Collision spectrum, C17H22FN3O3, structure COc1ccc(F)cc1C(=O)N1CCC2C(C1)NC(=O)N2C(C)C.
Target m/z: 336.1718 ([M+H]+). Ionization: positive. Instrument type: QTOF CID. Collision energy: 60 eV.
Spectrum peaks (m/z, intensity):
74.016,4% / 75.022,13% (C6H3+) / 77.039,14% (C6H5+) / 81.014,3% (C5H2F+) / 82.022,10% (C5H3F+) / 95.030,100% (C6H4F+) / 97.045,22% (C6H6F+) / 110.017,81% / 123.036,3% / 125.040,4% (C7H6FO+) / 138.012,33% / 153.035,97% (C8H6FO2+)
